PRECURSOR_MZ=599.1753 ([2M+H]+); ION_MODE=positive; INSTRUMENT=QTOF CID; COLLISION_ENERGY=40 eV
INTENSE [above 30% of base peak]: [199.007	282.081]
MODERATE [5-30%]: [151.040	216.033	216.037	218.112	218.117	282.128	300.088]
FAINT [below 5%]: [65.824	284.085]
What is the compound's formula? C13H17NO5S
Annotated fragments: 216.033 C8H10NO4S+, 199.007 C8H7O4S+
Structure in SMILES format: O=S(=O)(NCC1(O)CCC1)c1ccc2c(c1)OCCO2
